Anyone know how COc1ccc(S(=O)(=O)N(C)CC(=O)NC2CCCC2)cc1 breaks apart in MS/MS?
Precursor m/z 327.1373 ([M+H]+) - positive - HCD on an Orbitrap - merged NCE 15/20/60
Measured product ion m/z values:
INTENSE, >30%: 44.0494 [C2H6N+]	135.0550	171.0110 [C7H7O3S+]	214.0534 [C9H12NO3S+]	327.1372 [C15H23N2O4S+]
MODERATE, 5-30%: 79.0538 [C6H7+]	92.0253 [C6H4O+]	95.0488 [C6H7O+]	105.0443	123.0437	125.0594	139.1228 [C8H15N2+]	232.0640	259.0748 [C10H15N2O4S+]
FAINT, <5%: 77.0382 [C6H5+]	91.0540 [C7H7+]
